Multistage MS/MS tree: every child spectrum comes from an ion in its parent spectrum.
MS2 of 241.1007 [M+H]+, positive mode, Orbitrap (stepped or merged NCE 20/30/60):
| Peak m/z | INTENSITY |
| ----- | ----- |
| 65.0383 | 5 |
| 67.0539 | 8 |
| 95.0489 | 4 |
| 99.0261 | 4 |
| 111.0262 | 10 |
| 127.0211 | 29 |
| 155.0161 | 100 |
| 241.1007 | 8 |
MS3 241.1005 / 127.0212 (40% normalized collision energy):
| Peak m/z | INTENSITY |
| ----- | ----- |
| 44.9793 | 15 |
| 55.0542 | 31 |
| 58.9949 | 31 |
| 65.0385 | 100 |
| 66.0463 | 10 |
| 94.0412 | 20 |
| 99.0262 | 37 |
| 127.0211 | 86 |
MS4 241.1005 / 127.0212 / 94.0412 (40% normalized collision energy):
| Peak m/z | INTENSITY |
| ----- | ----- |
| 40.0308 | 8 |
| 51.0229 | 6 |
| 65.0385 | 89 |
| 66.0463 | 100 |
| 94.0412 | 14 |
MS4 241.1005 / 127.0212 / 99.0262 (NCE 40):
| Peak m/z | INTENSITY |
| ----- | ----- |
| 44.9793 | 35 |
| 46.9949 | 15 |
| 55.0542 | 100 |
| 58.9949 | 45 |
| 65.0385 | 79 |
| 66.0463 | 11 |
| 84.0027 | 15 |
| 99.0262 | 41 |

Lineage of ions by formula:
C11H17N2O2S+, minus C5H10N2O gives C6H7OS+, minus HS gives C6H6O+
C11H17N2O2S+, minus C5H10N2O gives C6H7OS+, minus CO gives C5H7S+
FORMULA	C11H16N2O2S
SMILES	Cc1cc(C(=O)O)sc1CN1CCNCC1
